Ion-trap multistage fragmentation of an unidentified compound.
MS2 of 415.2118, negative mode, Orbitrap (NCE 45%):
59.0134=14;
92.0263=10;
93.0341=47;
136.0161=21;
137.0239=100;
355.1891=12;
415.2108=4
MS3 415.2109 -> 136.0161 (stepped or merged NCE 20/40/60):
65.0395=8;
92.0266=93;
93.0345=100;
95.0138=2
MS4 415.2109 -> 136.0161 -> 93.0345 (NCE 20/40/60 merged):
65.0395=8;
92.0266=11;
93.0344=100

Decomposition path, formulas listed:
C24H31O6- -(C17H27O3)-> C7H4O3-
Adduct: [M-H]-
Formula: C24H32O6
Smiles: CC(=O)OC1CC(O)(C(C)C)C2C(OC(=O)c3ccc(O)cc3)CC(C)=CCC12C
Name: 8-Daucene-2,4,6-triol, O-(4-Hydroxybenzoyl), 2-Ac
Main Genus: Ferula
